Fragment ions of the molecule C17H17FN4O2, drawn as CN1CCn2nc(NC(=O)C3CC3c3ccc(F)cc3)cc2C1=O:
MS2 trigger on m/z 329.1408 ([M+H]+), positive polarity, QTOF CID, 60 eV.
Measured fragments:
109.0452: 54 "C7H6F+"
110.0355: 15 "C4H4N3O+"
110.0716: 43 "C5H8N3+"
115.0547: 100 "C9H7+"
125.0389: 27 "C10H5+"
133.0451: 63 "C9H6F+"
135.0606: 44 "C9H8F+"
145.0454: 97 "C10H6F+"
Ion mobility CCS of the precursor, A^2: 185.9
